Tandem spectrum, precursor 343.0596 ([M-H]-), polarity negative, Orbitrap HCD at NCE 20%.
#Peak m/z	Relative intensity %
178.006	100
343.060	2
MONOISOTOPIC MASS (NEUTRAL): 344.0676. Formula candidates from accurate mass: C16H13ClN4O3 (-2.2 ppm), C14H17O8P (+2.2 ppm), C15H5FN10 (-4.0 ppm); 63 CHNOPSFCl formulas within 5 ppm. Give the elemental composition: C16H13ClN4O3. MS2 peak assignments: 178.006 C9H5ClNO-. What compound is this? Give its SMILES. Cn1nc(C(=O)NCc2cc(-c3ccc(Cl)cc3)on2)ccc1=O.
